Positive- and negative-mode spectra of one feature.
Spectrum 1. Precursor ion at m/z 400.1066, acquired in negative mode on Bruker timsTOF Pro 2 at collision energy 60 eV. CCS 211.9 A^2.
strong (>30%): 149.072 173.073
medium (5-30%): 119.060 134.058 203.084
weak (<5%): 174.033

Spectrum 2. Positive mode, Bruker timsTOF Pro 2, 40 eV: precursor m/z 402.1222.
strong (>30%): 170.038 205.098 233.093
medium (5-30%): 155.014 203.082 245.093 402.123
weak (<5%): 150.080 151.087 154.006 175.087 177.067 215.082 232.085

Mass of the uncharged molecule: 401.1139 from 400.1066 as [M-H]-; 401.1149 from 402.1222 as [M+H]+.
Elemental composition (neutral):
C20H20ClN3O4
Base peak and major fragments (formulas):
from the [M-H]- precursor, 149.072 C8H9N2O-; 119.060 C7H7N2-
Please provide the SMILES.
COc1ccc(Cl)cc1N1CC(C(=O)Nc2cnc3c(c2)COCC3)CC1=O
